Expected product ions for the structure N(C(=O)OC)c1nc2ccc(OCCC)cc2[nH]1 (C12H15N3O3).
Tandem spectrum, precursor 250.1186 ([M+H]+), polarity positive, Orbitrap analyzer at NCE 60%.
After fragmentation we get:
{"mz": 80.0494, "int": 0.061}
{"mz": 108.0444, "int": 0.025}
{"mz": 148.0506, "int": 0.209}
{"mz": 175.0379, "int": 0.033}
{"mz": 176.0455, "int": 1.000}
{"mz": 218.0928, "int": 0.085}
